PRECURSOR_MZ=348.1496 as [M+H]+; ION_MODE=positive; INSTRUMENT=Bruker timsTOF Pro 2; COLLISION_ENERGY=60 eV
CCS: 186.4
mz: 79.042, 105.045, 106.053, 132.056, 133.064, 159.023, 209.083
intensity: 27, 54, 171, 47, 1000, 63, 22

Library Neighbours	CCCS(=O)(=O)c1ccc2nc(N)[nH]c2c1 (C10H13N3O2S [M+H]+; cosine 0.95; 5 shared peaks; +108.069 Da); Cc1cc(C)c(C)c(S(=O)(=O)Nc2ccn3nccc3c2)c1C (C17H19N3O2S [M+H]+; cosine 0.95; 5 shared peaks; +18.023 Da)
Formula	C16H21N5O2S
Precursor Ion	C16H22N5O2S+
Smiles	Cc1nn(C(C)(C)C)c(C)c1S(=O)(=O)Nc1cccc2[nH]cnc12
